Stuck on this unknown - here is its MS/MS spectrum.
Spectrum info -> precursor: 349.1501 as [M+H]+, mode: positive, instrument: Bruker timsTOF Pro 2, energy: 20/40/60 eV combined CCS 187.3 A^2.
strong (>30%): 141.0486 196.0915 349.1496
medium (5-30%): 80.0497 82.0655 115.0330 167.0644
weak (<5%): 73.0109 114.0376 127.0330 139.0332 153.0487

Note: [M+H]+ assumed; M = 349.1501 - 1.0073 = 348.1428 Da.
Only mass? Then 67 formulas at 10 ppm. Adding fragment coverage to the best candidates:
C19H25ClN2S +0.4 ppm, 100%
C17H21FN4OS +2.3 ppm, 100%
C17H24N4S2 -4.1 ppm, 100%
C20H20N4S +5.6 ppm, 100%
Product-ion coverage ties C17H21FN4OS with C17H24N4S2; formula assigned as C17H21FN4OS (+2.3 ppm, RDBE 9).
Major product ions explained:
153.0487 C7H9N2S+, loss of C10H13FN2O
141.0486 C6H9N2S+, loss of C11H13FN2O
82.0655 C5H8N+, loss of C12H14FN3OS
80.0497 C5H6N+, loss of C12H16FN3OS
Identity: N-(2-fluorophenyl)-3-[4-(5-methyl-1,3-thiazol-2-yl)piperazin-1-yl]propanamide, C17H21FN4OS, structure Cc1cnc(N2CCN(CCC(=O)Nc3ccccc3F)CC2)s1.
